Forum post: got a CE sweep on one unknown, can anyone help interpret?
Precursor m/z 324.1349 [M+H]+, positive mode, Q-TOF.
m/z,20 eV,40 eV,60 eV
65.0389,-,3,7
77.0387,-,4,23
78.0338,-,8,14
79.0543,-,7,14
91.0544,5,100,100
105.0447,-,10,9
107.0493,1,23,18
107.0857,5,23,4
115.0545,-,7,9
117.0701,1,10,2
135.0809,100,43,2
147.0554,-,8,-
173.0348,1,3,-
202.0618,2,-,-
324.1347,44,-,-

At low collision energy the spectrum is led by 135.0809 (C9H11O+); at high energy, 91.0544 (C7H7+) takes over.
Top-ranked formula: C18H17N3O3
Structural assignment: CCOc1ccccc1CNC(=O)c1cc(-c2ccccn2)no1
